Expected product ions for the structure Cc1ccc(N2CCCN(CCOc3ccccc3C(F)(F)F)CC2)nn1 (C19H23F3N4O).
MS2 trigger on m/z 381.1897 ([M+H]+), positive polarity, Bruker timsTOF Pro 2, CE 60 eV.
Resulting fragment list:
• 93.0453: I = 14
• 95.0610: I = 18
• 110.0721: I = 9
• 121.0772: I = 6
• 122.0721: I = 100
• 134.0720: I = 11
• 136.0874: I = 15
• 143.0311: I = 11
• 148.0879: I = 33
• 149.0409: I = 6
• 150.1036: I = 57
• 176.1194: I = 15
